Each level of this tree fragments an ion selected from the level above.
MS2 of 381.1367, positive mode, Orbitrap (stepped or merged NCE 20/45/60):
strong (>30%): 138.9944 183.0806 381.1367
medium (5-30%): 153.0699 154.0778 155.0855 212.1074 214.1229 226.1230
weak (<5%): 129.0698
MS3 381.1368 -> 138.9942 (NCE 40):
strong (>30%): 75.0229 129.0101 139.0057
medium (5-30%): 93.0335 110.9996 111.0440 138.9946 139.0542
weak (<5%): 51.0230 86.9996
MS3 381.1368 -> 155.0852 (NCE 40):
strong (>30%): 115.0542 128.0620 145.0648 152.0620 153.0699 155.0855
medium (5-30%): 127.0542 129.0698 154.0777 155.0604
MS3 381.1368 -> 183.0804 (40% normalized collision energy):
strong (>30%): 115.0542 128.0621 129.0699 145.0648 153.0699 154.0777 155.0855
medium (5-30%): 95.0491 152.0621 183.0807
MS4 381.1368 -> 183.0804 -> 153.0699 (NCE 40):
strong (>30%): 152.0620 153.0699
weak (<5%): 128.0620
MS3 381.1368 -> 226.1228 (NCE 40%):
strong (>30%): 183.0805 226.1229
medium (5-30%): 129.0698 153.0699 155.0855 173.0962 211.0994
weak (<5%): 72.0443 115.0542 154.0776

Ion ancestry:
C22H22ClN2O2+ -(C15H18N2O)-> C7H4ClO+
C22H22ClN2O2+ -(C10H11ClN2O2)-> C12H11+
C22H22ClN2O2+ -(C9H11ClN2O)-> C13H11O+ -(CH2O)-> C12H9+
C22H22ClN2O2+ -(C7H6ClNO)-> C15H16NO+
- which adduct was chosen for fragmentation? [M+H]+
- Elemental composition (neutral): C22H21ClN2O2
- Which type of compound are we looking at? Benzene and substituted derivatives / Benzoyl derivatives
- What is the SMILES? O=C(c1ccc(Cl)cc1)N1CCC(=Cc2ccc(C3=NCCO3)cc2)CC1
